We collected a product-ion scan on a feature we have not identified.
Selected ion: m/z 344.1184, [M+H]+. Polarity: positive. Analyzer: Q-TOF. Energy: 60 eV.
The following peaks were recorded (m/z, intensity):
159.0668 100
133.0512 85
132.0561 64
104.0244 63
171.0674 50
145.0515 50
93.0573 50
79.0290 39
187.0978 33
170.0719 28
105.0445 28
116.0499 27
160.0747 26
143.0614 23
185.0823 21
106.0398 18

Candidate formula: C16H17N5O2S. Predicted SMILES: N#Cc1nccnc1N1CCCC(S(=O)(=O)Nc2ccccc2)C1.
